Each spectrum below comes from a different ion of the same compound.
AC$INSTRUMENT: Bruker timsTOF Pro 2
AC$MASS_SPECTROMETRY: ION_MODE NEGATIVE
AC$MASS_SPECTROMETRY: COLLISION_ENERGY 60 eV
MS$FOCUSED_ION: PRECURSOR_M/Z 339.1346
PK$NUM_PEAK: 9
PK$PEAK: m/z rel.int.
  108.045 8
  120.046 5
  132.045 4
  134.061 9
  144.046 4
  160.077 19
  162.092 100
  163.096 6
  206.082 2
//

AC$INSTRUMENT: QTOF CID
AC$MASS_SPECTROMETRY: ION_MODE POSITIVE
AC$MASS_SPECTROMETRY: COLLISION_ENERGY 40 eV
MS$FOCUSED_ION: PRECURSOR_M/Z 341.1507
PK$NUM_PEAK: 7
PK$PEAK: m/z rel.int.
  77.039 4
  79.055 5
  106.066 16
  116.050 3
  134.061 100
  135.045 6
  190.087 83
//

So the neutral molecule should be 340.1419 from 339.1346 as [M-H]-, 340.1434 from 341.1507 as [M+H]+.
Neutral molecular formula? C19H20N2O4
Note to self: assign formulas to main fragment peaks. from the [M+H]+ precursor, 190.087 C11H12NO2+, 135.045 C8H7O2+, 134.061 C8H8NO+, 106.066 C7H8N+, 79.055 C6H7+
Deduced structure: NC(=O)c1cccc(COC(=O)c2cc3c([nH]c2=O)CCCCC3)c1
